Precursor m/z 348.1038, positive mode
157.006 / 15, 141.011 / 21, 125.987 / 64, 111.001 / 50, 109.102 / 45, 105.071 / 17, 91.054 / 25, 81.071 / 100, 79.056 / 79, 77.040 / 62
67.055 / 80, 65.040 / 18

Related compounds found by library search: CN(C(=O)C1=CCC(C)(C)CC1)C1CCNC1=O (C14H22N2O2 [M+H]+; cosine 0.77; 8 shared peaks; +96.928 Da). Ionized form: [M+H]+. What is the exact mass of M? 347.0958. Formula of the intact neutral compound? C15H22ClNO4S. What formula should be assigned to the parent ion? C15H23ClNO4S+. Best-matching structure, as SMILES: COc1ccc(S(=O)(=O)NC2CCOC(C(C)C)C2)cc1Cl. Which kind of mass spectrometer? Bruker timsTOF Pro 2. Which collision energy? 60 eV. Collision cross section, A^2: 172.7.
